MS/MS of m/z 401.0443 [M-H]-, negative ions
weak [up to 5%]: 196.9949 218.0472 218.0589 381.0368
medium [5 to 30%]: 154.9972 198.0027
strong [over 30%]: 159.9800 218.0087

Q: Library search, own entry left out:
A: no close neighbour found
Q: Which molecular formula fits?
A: C16H16F2N2O4S2
Q: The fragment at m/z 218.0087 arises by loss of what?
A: C8H9NO2S
Q: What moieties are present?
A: amide, sulfonamide, thioether, benzene ring, aryl fluoride
Q: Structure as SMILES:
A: NC(=O)COc1c(F)cc(SCCNS(=O)(=O)c2ccccc2)cc1F
Q: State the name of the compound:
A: PEPA
Q: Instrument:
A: Orbitrap ID-X
Q: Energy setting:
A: NCE 20
